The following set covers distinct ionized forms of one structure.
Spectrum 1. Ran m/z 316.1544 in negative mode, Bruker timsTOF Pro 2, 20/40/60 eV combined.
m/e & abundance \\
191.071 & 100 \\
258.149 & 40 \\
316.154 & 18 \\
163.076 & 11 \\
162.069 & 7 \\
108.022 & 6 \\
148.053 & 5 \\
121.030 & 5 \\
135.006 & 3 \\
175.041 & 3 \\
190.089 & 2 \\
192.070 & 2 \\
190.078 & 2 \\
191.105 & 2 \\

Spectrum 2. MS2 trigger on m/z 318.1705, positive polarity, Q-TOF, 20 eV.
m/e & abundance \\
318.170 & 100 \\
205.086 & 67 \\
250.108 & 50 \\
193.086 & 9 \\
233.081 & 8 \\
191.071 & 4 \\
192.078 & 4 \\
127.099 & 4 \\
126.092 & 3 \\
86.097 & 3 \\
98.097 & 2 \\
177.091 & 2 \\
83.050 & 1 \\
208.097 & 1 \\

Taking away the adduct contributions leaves 317.1617 from 316.1544 as [M-H]-, 317.1632 from 318.1705 as [M+H]+.
{"formula": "C18H23NO4", "fragments": "from the [M+H]+ precursor, 250.108 C13H16NO4+, 233.081 C13H13O4+, 205.086 C12H13O3+, 193.086 C11H13O3+, 191.071 C11H11O3+", "smiles": "CC1(C)CC(=O)Oc2ccc(OCC(=O)NC3CCCC3)cc21", "name": "N-cyclopentyl-2-[(4,4-dimethyl-2-oxo-3,4-dihydro-2H-1-benzopyran-6-yl)oxy]acetamide"}
